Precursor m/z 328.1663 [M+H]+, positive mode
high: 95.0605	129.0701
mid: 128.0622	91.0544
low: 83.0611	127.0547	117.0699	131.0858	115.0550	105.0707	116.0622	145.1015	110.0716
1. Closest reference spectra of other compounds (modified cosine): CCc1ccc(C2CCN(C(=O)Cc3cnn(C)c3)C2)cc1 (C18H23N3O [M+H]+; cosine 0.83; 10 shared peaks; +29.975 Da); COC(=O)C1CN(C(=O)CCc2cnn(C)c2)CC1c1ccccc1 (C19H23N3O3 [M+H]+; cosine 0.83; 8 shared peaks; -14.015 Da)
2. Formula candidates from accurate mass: C18H21N3O3 (+2.2 ppm), C16H18FN7 (-5.3 ppm), C13H21F4N3O2 (+6.2 ppm), C13H27F2N3S2 (-7.4 ppm); 36 CHNOPSFCl formulas within 10 ppm
3. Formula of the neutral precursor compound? C18H21N3O3
4. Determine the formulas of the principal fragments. 129.0701 C10H9+; 128.0622 C10H8+; 95.0605 C5H7N2+
5. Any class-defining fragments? 91.0544 = benzyl/tropylium
6. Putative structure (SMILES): Cn1nccc1C(NC(=O)CC1CCc2ccccc2C1)C(=O)O
7. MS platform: Bruker timsTOF Pro 2
8. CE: 60 eV
9. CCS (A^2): 178.0
